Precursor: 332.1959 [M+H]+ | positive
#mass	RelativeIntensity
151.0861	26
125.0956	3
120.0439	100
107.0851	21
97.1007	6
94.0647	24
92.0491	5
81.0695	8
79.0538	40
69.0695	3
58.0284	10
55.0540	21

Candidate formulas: C18H28ClF2N (+2.4 ppm), C18H25N3O3 (-2.9 ppm), C10H27ClFN7O2 (-3.8 ppm); 13 CHNOPSFCl formulas within 5 ppm. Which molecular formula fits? C18H25N3O3. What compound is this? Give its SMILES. C1CCCC1CCC(=O)NCC(=O)Nc1ccc(C(=O)NC)cc1. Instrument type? Orbitrap ID-X. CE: NCE 60.
